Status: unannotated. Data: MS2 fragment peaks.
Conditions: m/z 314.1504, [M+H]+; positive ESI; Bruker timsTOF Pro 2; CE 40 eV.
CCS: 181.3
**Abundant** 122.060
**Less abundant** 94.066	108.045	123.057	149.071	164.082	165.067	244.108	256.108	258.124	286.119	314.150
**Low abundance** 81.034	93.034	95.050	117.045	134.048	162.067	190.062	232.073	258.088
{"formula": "C17H19N3O3", "groups": "methoxy; pyridine", "smiles": "COc1ccc(Cc2noc(C34CC3COC43CCC3)n2)cn1"}
